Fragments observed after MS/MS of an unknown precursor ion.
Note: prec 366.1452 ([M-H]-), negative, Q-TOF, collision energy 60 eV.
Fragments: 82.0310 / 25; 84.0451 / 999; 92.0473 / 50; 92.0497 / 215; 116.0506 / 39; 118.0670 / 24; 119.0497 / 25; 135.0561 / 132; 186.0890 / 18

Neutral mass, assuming [M-H]-: 366.1452 + 1.0073 = 367.1525 Da.
Of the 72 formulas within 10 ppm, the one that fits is C20H21N3O4 (-2.0 ppm, RDBE 12).
Candidate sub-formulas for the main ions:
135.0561 C7H7N2O-, loss of C13H13NO3
116.0506 C8H6N-, loss of C12H14N2O4
92.0497 C6H6N-, loss of C14H14N2O4
84.0451 C4H6NO-, loss of C16H14N2O3
Q: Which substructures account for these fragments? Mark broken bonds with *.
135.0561 *NC(=O)c1cc(*)cnc1C
116.0506 *Cc1ccc(CN*)cc1
92.0497 *c1cnc(C)c(*)c1
84.0451 *N1CCCC1=O
Answer: 6-methyl-5-[({4-[(2-oxopyrrolidin-1-yl)methyl]phenyl}methyl)carbamoyl]pyridine-3-carboxylic acid; C20H21N3O4; Cc1ncc(C(=O)O)cc1C(=O)NCc1ccc(CN2CCCC2=O)cc1
